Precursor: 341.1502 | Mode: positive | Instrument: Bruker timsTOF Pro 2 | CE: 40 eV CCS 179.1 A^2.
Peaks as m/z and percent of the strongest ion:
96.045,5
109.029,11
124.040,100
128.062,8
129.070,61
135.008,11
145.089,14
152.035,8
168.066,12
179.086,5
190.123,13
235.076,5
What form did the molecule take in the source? [M+H]+
Assign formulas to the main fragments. 145.089 C10H11N+, 129.070 C10H9+, 124.040 C6H6NO2+
Which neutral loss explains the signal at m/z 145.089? C9H10NO4
MolecularFormula: C19H20N2O4
What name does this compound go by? 2-[3-({2,3-dihydrospiro[indene-1,2'-morpholin]-4'-yl}carbonyl)furan-2-yl]acetamide
Q: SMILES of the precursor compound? NC(=O)Cc1occc1C(=O)N1CCOC2(CCc3ccccc32)C1
